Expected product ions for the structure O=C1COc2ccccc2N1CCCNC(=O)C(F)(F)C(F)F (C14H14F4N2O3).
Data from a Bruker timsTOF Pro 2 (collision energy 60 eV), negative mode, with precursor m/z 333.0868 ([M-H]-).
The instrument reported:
<x>120.046 80.996 118.029 118.067 148.041 93.035 116.051 144.046</x>
<abundance>1000 748 661 408 280 258 176 163</abundance>
